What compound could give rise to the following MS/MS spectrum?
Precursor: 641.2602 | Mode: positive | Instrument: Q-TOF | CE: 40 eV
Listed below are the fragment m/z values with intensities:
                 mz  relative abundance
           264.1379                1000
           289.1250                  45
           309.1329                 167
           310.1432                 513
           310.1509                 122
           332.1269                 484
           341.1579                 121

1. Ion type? [2M+Na]+
2. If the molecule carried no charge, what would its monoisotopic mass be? 309.1365
3. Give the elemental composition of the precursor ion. C38H38N2NaO6+
4. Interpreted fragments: 332.1269 C19H19NNaO3+; 264.1379 C18H18NO+
5. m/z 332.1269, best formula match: C19H19NNaO3+
6. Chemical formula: C19H19NO3
7. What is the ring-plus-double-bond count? 11
8. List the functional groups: carboxylic acid; amide; benzene ring
9. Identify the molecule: 2-[3-(2,3-dihydro-1H-indene-4-amido)phenyl]propanoic acid
10. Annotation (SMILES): CC(C(=O)O)c1cccc(NC(=O)c2cccc3c2CCC3)c1
